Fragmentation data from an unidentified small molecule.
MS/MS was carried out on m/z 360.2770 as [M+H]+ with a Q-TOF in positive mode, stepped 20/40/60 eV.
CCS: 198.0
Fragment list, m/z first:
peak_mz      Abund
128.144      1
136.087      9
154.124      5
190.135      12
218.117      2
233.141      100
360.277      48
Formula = C20H33N5O
Smiles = CCc1cc(N2CCC(NC(=O)N3CCCCC3C(C)C)CC2)ncn1
